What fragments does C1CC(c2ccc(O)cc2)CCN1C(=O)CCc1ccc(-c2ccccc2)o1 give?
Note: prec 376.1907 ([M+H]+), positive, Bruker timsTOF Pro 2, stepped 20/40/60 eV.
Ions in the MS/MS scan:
+++, over 30% | 157.0652 [C11H9O+] / 178.1231 [C11H16NO+] / 376.1915 [C24H26NO3+]
++, 5 to 30% | 84.0809 [C5H10N+] / 105.0336 [C7H5O+] / 107.0495 [C7H7O+] / 127.0544 [C10H7+] / 128.0623 [C10H8+] / 129.0697 [C10H9+] / 171.0807 [C12H11O+]
+, up to 5% | 77.0389 [C6H5+] / 161.0966 [C11H13O+]
